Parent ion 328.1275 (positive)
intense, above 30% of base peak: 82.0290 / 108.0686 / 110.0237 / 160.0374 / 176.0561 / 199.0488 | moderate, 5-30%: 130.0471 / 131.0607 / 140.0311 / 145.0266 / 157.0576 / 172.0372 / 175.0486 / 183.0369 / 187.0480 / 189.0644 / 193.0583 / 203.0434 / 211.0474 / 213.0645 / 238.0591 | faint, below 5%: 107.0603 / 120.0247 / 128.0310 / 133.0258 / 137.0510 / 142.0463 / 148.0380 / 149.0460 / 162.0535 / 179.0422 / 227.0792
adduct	[M+H]+
formula	C15H16F3N3O2
fragments	199.0488 C9H6F3N2+; 176.0561 C7H7F3N2+; 160.0374 C7H5F3N+; 110.0237 C5H4NO2+; 82.0290 C4H4NO+
groups	amide, aniline nitrogen, benzene ring, trifluoromethyl
smiles	CCCNc1ccc(C(F)(F)F)cc1NC(=O)Cc1ccon1
instrument	Bruker timsTOF Pro 2
collision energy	60 eV
ccs	172.6
